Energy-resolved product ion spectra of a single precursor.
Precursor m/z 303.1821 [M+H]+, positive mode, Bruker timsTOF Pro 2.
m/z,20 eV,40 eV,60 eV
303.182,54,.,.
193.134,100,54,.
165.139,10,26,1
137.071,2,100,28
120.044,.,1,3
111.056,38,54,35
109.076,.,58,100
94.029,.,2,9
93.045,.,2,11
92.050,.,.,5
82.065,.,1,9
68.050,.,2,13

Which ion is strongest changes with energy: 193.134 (C11H17N2O+) at the low end, 109.076 (C6H9N2+) at the high end.
fragments: 193.134 C11H17N2O+; 165.139 C10H17N2+; 137.071 C7H9N2O+; 111.056 C5H7N2O+; 109.076 C6H9N2+; 93.045 C5H5N2+; 68.050 C4H6N+
formula: C16H22N4O2
smiles: Cc1nn(CC(C)C)c(C)c1CC(=O)Nc1ncccc1O
